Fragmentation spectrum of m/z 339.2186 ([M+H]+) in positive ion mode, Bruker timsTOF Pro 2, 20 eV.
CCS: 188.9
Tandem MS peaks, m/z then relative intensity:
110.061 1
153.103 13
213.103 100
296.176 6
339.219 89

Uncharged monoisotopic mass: 338.2107
Precursor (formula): C20H27N4O+
Fragment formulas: 296.176 C18H22N3O+, 213.103 C13H13N2O+, 153.103 C8H13N2O+
Formula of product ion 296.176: C18H22N3O+
Going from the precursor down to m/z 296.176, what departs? C2H5N
Empirical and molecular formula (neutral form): C20H26N4O
What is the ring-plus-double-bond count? 10
Detected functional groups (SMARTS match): amide; tertiary amine; pyridine; pyrrolidine
Can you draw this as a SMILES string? Cc1cc(C(=O)N2CCC3(CN(C)C3)C2)c(C)n1Cc1ccncc1
